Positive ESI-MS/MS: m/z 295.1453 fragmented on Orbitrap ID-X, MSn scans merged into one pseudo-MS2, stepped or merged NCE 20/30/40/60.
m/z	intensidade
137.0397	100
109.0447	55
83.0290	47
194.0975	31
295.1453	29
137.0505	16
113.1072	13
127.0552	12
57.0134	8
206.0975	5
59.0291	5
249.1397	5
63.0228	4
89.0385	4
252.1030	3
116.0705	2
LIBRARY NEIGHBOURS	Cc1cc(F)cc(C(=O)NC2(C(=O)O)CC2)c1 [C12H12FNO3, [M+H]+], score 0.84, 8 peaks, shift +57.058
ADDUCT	[M+H]+
CANDIDATE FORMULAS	C15H19FN2O3 (+0.2 ppm), C17H23ClO2 (-2.2 ppm), C10H20ClFN6O (+3.1 ppm), C10H23ClN6S (-4.5 ppm), C10H19F5N2O2 (+4.6 ppm); 13 CHNOPSFCl formulas within 5 ppm
FORMULA	C15H19FN2O3
FRAGMENTS	249.1397 C14H18FN2O+, 206.0975 C12H13FNO+, 194.0975 C11H13FNO+, 137.0397 C8H6FO+, 113.1072 C6H13N2+, 109.0447 C7H6F+, 89.0385 C7H5+
NAME	2-[4-(4-fluoro-3-methylbenzoyl)-1,4-diazepan-1-yl]acetic acid
SMILES	Cc1cc(C(=O)N2CCCN(CC(=O)O)CC2)ccc1F
